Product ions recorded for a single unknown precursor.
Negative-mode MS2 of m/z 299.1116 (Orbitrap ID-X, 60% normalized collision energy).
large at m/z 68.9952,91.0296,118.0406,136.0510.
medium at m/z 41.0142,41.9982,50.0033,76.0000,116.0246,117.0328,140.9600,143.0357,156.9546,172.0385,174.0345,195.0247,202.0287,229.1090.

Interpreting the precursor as [M-H]- gives M = 299.1116 + 1.0073, i.e. 300.1189 Da.
Neutral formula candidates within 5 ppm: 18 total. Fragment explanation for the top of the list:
C16H14F2N4 +0.7 ppm, 51%
C10H16N6O5 +2.2 ppm, 54%
C11H12N10O -2.3 ppm, 58%
C13H15F3N4O -3.1 ppm, 89%
m/z 68.9952 cannot arise from C11H12N10O, but from C13H15F3N4O it is readily CF3-.
Looks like C13H15F3N4O is the answer: fragments fit, -3.1 ppm, RDBE 7.
Reading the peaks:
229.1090 C12H13N4O-, loss of CHF3
143.0357 C7H3N4-, loss of C6H11F3O
118.0406 C6H4N3-, loss of C7H10F3NO
117.0328 C6H3N3-, loss of C7H11F3NO
116.0246 C6H2N3-, loss of C7H12F3NO
76.0000 C2F2N-, loss of C11H14FN3O
68.9952 CF3-, loss of C12H14N4O
41.9982 CNO-, loss of C12H14F3N3; cyanate
Candidate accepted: C(F)(F)(F)C(NC(=O)c1ccnc2[nH]ncc12)C(C)(C)C, C13H15F3N4O.
